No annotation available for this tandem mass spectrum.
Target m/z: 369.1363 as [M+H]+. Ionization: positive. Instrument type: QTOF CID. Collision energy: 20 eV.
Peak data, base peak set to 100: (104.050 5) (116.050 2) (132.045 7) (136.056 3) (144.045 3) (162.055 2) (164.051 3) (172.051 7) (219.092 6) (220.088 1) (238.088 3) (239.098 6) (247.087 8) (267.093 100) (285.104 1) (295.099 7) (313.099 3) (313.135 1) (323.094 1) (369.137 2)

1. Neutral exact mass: 368.1285
2. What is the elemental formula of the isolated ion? C19H18FN4O3+
3. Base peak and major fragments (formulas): 295.099 C16H12FN4O+, 172.051 C9H6N3O+, 164.051 C9H7FNO+, 132.045 C8H6NO+, 104.050 C7H6N+
4. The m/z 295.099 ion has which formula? C16H12FN4O+
5. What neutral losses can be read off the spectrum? C3H6O2 (C3H6O2 (methyl acetate or propionic acid)) to 295.099
6. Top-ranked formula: C19H17FN4O3
7. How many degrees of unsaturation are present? 13
8. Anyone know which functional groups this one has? ester, amide, benzene ring, aryl fluoride
9. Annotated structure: CCOC(=O)CN(C(=O)c1cn(-c2ccccc2)nn1)c1ccccc1F
